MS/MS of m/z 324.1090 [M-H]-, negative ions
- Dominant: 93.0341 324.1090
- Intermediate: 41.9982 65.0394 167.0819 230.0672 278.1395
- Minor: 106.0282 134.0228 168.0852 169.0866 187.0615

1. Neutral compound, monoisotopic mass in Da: 325.1175
2. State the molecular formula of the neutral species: C16H15N5O3
3. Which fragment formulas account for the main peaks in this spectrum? 230.0672 C10H8N5O2-; 134.0228 C5H2N4O-; 93.0341 C6H5O-; 65.0394 C5H5-; 41.9982 CNO-
4. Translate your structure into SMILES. Cn1cnc2c(C(=O)N3CC(Oc4ccccc4)C3)[nH]nc2c1=O
5. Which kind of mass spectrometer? Orbitrap ID-X, MSn scans merged into one pseudo-MS2
6. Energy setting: NCE 20/30/40/60 merged
